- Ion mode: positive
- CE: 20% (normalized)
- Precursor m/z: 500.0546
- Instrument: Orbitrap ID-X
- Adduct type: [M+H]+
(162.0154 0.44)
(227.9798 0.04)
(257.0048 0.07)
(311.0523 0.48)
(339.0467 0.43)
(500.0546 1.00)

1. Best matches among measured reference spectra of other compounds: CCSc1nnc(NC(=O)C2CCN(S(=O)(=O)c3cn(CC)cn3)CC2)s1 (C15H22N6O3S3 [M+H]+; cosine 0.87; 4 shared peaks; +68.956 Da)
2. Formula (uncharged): C18H21N5O4S4
3. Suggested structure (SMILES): CCSc1nnc(NC(=O)C2CCN(S(=O)(=O)c3ccc4c(c3)sc(=O)n4C)CC2)s1
